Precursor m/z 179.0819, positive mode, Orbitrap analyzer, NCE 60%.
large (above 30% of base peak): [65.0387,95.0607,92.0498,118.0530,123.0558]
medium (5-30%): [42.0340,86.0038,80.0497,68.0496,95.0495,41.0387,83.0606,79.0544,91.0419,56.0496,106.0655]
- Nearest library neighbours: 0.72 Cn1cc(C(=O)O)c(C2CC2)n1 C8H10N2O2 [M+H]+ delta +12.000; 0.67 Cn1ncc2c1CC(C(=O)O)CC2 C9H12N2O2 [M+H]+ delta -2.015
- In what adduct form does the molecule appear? [M+H-H2O]+
- Formula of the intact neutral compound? C9H12N2O3
- Enter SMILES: c1(C(=O)O)cn(C)nc1C1CCOC1
- Give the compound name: 1-methyl-3-(oxolan-3-yl)-1H-pyrazole-4-carboxylic acid
